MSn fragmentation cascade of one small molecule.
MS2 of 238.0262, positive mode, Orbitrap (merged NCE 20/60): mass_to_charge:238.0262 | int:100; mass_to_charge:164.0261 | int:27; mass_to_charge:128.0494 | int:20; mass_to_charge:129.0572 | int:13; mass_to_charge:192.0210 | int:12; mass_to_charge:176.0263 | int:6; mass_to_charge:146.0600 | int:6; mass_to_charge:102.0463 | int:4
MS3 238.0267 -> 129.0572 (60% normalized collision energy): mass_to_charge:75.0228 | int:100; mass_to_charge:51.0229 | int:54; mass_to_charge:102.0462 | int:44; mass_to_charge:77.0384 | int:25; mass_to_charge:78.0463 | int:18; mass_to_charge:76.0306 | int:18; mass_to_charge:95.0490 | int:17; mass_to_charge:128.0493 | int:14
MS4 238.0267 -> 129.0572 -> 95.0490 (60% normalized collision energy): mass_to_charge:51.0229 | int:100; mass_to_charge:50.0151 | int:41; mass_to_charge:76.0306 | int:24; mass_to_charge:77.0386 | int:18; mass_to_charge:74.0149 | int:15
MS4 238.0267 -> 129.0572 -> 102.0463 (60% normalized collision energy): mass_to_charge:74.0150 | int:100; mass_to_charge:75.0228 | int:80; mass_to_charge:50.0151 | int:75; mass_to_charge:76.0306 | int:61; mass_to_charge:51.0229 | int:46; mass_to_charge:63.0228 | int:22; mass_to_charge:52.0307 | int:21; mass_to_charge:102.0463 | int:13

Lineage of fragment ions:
C11H9ClNO3+ -(C2H2ClO3)-> C9H7N+ -(CHN)-> C8H6+
Ionization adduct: [M+H]+. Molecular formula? C11H8ClNO3. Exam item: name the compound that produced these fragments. 6-chloro-1-methyl-4-oxo-1,4-dihydroquinoline-3-carboxylic acid. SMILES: Cn1cc(C(=O)O)c(=O)c2cc(Cl)ccc21.
